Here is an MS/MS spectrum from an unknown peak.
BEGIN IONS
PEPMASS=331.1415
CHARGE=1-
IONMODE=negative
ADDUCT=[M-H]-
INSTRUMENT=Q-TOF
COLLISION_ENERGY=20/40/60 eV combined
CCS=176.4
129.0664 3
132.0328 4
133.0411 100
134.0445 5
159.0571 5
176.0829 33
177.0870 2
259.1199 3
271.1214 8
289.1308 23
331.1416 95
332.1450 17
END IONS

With [M-H]- as the ion type, we get M = 331.1415 + 1.0073 = 332.1488.
50 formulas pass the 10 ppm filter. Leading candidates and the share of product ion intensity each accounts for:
C16H20N4O4 +1.0 ppm, 92%
C14H22F2N4OS +1.6 ppm, 90%
C13H21FN4O5 -2.5 ppm, 88%
C10H21N8O3P +4.1 ppm, 92%
Coverage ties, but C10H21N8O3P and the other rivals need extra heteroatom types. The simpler C16H20N4O4 is right (+1.0 ppm; RDBE 9).
Assigned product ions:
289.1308 C14H17N4O3-, loss of ketene (C2H2O)
271.1214 C14H15N4O2-, loss of C2H4O2
259.1199 C13H15N4O2-, loss of C3H4O2
176.0829 C9H10N3O-, loss of C7H9NO3
159.0571 C9H7N2O-, loss of C7H12N2O3
133.0411 C7H5N2O-, loss of C9H14N2O3
132.0328 C7H4N2O-, loss of C9H15N2O3
129.0664 C5H9N2O2-, loss of C11H10N2O2
Proposed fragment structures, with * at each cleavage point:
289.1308 *N1CCOCC1C(=O)NCCn1c(=O)[nH]c2ccccc21
176.0829 *NCCn1c(=O)[nH]c2ccccc21
159.0571 *CCn1c(=O)[nH]c2ccccc21
133.0411 *n1c(=O)[nH]c2ccccc21
Verdict: CC(=O)N1CCOCC1C(=O)NCCn1c(=O)[nH]c2ccccc21 (formula C16H20N4O4).
